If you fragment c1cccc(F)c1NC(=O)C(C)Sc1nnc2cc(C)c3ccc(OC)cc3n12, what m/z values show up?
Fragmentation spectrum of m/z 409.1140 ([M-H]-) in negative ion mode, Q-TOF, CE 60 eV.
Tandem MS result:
dominant [> 30 %]: 197.0592	212.0827 [C12H10N3O-]. intermediate [5–30 %]: 169.0646	229.0314.
CCS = 187.2
